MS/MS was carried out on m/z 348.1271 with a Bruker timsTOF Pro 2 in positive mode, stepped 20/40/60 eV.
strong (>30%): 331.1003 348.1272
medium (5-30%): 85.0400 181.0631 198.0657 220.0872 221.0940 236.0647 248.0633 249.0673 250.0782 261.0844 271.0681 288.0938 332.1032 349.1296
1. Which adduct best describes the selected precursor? [M+H]+
2. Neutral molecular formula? C16H15F2N5O2
3. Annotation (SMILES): N#Cc1cnc2ccc(OC(F)F)cc2c1N1CCC(NC(N)=O)C1
